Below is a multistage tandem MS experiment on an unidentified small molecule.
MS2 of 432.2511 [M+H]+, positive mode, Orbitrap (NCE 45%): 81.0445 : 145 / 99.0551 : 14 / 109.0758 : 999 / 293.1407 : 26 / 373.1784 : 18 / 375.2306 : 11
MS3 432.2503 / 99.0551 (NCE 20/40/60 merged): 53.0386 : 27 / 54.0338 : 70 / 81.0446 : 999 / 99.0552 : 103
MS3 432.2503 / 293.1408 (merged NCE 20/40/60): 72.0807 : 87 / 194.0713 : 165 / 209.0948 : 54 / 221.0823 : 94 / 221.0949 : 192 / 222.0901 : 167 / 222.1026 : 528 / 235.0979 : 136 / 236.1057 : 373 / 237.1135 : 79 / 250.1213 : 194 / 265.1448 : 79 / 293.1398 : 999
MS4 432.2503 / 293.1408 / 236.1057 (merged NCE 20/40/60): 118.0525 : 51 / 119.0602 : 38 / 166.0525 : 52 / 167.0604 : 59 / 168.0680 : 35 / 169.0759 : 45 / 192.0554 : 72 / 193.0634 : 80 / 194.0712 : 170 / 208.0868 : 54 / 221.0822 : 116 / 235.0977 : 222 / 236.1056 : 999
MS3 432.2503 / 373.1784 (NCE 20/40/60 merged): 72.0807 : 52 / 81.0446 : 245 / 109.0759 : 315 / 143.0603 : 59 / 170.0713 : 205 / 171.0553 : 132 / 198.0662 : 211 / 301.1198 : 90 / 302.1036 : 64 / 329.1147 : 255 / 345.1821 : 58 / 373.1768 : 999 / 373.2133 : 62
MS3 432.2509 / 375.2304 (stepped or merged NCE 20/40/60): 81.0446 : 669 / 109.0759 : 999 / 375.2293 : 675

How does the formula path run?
C24H30N7O+, minus C7H13N3 gives C17H17N4O+, minus C3H5O gives C14H12N4+
C24H30N7O+, minus C3H9N gives C21H21N6O+
C24H30N7O+, minus C2H3NO gives C22H27N6+
{"formula": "C24H29N7O", "smiles": "CCN(CC)c1ccc(-c2nc3cc(C(=O)NC)ccc3n2Cc2ccn(CC)n2)cn1", "name": "CBP/p300-IN-3"}
